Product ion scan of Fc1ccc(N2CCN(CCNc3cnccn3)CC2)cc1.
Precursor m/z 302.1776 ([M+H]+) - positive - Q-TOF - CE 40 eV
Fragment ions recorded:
mz:79.030 intensity:3
mz:84.081 intensity:5
mz:95.061 intensity:8
mz:122.040 intensity:4
mz:122.072 intensity:100
mz:150.072 intensity:5
mz:178.090 intensity:3
CCS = 172.9
